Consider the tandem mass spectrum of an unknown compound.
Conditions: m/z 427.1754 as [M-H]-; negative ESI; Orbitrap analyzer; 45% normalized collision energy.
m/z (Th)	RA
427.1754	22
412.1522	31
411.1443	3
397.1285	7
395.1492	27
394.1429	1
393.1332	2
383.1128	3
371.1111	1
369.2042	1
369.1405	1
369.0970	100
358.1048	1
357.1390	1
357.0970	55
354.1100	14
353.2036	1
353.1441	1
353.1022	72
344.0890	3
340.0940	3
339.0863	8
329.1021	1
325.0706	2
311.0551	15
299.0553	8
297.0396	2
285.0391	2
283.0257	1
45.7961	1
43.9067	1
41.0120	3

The [M-H]- assignment implies a neutral mass of 427.1754 + 1.0073 = 428.1827 Da.
5 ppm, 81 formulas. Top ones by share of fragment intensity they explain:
C16H32N2O9S -0.4 ppm, 95%
C20H32F4OS2 -0.9 ppm, 97%
C22H30F2O4S -1.4 ppm, 97%
C24H28O7 -1.9 ppm, 96%
Parsimony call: C24H28O7 (-1.9 ppm, RDBE 11) beats C20H32F4OS2, which covers the fragments equally but needs more heteroatom kinds.
Fragment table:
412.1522 C23H24O7-, loss of a methyl radical (CH3)
397.1285 C22H21O7-, loss of C2H6
395.1492 C23H23O6-, loss of methanol (CH4O)
357.0970 C19H17O7-, loss of C5H10
354.1100 C20H18O6-, loss of C4H9O
353.1022 C20H17O6-, loss of C4H10O
339.0863 C19H15O6-, loss of C5H12O
311.0551 C17H11O6-, loss of C7H16O
299.0553 C16H11O6-, loss of C8H16O
Which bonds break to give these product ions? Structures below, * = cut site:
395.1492 *c1c(O)cc2oc3cc(O)c(CCC(C)(C)O)c(O)c3c(=O)c2c1CC=C(C)C
357.0970 *c1c(OC)c(O)cc2oc3cc(O)c(CCC(C)(C)O)c(O)c3c(=O)c12
354.1100 *Cc1c(O)cc2oc3cc(O)c(OC)c(CC=C(C)C)c3c(=O)c2c1O
353.1022 *Cc1c(O)cc2oc3cc(O)c(OC)c(CC=C(C)C)c3c(=O)c2c1O
Natural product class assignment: Shikimates and Phenylpropanoids > Xanthones
Verdict: Cratoxylone, formula C24H28O7, SMILES Oc1cc2oc3cc(O)c(CCC(C)(C)O)c(O)c3c(=O)c2c(CC=C(C)C)c1OC.
